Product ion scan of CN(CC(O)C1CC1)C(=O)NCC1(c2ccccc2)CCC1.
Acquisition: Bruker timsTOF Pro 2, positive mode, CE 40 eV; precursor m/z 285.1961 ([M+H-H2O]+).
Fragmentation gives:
67.054 53 C5H7+
68.049 128 C4H6N+
70.065 39 C4H8N+
82.065 62 C5H8N+
83.073 169 C5H9N+
91.054 661 C7H7+
96.081 48 C6H10N+
98.097 999 C6H12N+
CCS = 168.3
